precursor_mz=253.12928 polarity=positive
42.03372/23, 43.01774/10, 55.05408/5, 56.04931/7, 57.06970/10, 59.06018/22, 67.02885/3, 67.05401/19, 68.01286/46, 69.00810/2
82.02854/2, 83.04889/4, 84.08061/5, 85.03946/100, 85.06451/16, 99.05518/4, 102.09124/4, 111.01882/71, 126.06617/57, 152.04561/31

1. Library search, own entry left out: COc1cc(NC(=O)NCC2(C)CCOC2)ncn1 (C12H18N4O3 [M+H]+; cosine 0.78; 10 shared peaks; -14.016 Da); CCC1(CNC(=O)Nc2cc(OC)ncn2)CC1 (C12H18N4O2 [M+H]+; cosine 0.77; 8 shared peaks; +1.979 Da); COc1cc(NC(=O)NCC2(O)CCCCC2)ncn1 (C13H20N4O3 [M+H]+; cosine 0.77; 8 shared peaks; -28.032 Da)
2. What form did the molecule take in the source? [M+H]+
3. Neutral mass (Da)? 252.1222
4. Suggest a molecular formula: C11H16N4O3
5. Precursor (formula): C11H17N4O3+
6. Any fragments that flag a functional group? 57.06970 = butyl cation
7. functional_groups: methoxy, urea, pyrimidine
8. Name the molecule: 1-(6-methoxypyrimidin-4-yl)-3-[(oxolan-2-yl)methyl]urea
9. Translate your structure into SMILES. C(NC(=O)Nc1cc(OC)ncn1)C1CCCO1
10. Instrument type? Orbitrap ID-X
11. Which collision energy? NCE 60%
